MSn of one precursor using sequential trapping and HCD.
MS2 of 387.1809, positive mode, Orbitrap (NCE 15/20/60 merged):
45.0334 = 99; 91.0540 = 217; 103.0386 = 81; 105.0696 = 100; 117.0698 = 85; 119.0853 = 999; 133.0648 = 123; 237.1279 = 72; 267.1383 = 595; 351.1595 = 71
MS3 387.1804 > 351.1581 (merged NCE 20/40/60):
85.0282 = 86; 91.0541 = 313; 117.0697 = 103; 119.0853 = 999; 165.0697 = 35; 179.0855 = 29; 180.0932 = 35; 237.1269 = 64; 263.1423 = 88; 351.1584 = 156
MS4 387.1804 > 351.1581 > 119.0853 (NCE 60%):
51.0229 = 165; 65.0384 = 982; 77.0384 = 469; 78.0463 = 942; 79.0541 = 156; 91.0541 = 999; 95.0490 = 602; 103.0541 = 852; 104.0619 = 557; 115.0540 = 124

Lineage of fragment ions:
C22H27O6+ -(H4O2)-> C22H23O4+ -(C13H12O4)-> C9H11+
- Precursor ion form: [M+H]+
- Best-fit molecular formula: C22H26O6
- What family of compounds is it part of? Isocoumarans
- Assigned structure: CCc1ccc(Cc2ccc3c(c2)C2(OC3)OC(CO)C(O)C(O)C2O)cc1
- Molecule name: Tofogliflozin
